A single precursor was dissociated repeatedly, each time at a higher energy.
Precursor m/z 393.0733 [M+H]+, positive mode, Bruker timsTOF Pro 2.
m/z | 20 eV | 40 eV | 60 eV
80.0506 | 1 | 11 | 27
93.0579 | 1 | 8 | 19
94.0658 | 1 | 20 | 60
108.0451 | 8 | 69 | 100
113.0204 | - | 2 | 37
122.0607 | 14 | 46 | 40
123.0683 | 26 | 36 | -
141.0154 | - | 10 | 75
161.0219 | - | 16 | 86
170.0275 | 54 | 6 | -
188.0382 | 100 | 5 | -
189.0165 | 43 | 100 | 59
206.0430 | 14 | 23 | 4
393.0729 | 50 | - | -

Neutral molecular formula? C15H15F3N2O5S
What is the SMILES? NC(=O)C1CCS(=O)(=O)C12CN(C(=O)c1ccc(C(F)(F)F)c(O)c1)C2
